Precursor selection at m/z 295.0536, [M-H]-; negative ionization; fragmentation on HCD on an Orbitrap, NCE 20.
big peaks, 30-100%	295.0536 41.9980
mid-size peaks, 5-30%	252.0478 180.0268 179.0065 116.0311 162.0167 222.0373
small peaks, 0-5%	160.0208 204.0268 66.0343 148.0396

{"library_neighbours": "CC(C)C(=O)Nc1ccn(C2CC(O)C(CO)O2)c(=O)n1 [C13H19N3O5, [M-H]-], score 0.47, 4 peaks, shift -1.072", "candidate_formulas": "C9H9FN8OS (+1.6 ppm), C7H16Cl2F2N4O2 (-3.2 ppm), C10H11F3N2O5 (-3.8 ppm), C14H11F3N2S (+4.6 ppm), C9H17F4O2PS (-4.8 ppm); 30 CHNOPSFCl formulas within 5 ppm", "formula": "C10H11F3N2O5", "class": "Nucleosides, nucleotides, and analogues > Pyrimidine nucleosides > Pyrimidine 2-deoxyribonucleosides", "smiles": "OC1CC(n2cc(C(F)(F)F)c(=O)[nH]c2=O)OC1CO", "name": "Trifluridine"}
